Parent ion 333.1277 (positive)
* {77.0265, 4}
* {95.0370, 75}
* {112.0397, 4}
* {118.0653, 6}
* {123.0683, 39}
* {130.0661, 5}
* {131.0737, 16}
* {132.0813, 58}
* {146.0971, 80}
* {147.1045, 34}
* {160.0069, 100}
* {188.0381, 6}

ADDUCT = [M+H]+
NEUTRAL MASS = 332.1195
CANDIDATE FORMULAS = C25H16O (+0.9 ppm), C17H20N2O3S (+2.9 ppm), C20H16F4 (+4.8 ppm), C11H21N6O2PS (+6.0 ppm), C19H21ClO3 (+7.5 ppm); 72 CHNOPSFCl formulas within 10 ppm
FORMULA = C17H20N2O3S
FRAGMENTS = 188.0381 C7H10NO3S+, 160.0069 C5H6NO3S+, 147.1045 C10H13N+, 146.0971 C10H12N+, 132.0813 C9H10N+, 131.0737 C9H9N+, 123.0683 C7H9NO+, 95.0370 C5H5NO+
SMILES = CCOc1ccc(S(=O)(=O)N2CCC(C)c3ccccc32)cn1
NAME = 1-[(6-ethoxypyridin-3-yl)sulfonyl]-4-methyl-1,2,3,4-tetrahydroquinoline
INSTRUMENT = Bruker timsTOF Pro 2
COLLISION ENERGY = 40 eV
CCS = 175.0
